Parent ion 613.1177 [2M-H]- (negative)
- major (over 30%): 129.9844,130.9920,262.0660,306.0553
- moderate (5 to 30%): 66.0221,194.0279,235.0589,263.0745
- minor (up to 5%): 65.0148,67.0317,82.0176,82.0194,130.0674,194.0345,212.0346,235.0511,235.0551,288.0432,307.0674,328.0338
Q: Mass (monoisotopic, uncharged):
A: 307.0627
Q: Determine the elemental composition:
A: C13H13N3O4S
Q: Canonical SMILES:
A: O=C(O)CC1CN(S(=O)(=O)c2cn[nH]c2)c2ccccc21
Q: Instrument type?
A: Bruker timsTOF Pro 2
Q: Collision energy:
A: 60 eV
Q: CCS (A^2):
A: 218.2
